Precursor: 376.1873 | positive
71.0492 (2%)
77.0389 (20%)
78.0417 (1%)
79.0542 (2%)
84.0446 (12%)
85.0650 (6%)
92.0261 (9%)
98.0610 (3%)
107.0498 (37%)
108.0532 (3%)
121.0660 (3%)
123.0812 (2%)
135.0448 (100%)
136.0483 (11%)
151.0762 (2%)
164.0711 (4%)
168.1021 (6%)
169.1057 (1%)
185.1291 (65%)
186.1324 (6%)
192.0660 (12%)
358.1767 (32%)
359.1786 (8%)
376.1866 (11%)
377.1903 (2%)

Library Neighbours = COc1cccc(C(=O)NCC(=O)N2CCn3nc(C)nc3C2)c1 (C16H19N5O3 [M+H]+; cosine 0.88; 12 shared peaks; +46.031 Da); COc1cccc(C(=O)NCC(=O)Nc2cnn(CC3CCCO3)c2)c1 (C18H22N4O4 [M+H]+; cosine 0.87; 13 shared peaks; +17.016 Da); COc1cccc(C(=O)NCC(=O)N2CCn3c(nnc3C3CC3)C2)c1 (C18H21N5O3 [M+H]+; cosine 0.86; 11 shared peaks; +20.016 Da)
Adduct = [M+H]+
Neutral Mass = 375.1794
Candidate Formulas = C19H25N3O5 (+1.6 ppm), C16H32ClF2NO2S (-2.7 ppm), C11H29N5O7S (+3.3 ppm); 69 CHNOPSFCl formulas within 10 ppm
Formula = C19H25N3O5
Rdbe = 9
Smiles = COc1cccc(C(=O)NCC(=O)NC2CCC(=O)NC2C2CCCO2)c1
Instrument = Bruker timsTOF Pro 2
Collision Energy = 20/40/60 eV combined
Ccs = 193.2
